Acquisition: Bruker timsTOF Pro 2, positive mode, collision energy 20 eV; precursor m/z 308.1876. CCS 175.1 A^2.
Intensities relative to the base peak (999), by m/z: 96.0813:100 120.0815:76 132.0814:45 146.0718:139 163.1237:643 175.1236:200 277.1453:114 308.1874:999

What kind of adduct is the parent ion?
[M+H]+
Theoretical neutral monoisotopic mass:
307.1797
Precursor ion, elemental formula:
C18H22N5+
Dominant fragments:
175.1236 C11H15N2+, 163.1237 C10H15N2+, 146.0718 C8H8N3+
What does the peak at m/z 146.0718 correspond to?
C8H8N3+
If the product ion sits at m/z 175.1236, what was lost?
C7H7N3
Elemental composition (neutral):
C18H21N5
Ring/double-bond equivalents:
11
Structural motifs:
tertiary amine; aniline nitrogen; nitrile; pyridine; pyrrolidine
Output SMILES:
Cc1ccc(C#N)c(NCC2CCN(C)C2c2cccnc2)n1
